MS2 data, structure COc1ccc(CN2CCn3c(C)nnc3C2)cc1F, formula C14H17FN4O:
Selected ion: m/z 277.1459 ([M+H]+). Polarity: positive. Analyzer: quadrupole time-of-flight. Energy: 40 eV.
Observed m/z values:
TALL	139.0562 [C8H8FO+]
MEDIUM	77.0394,105.0340 [C7H5O+],110.0719,111.0798,137.0829
SHORT	138.0905,277.1465 [C14H18FN4O+]
CCS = 166.9
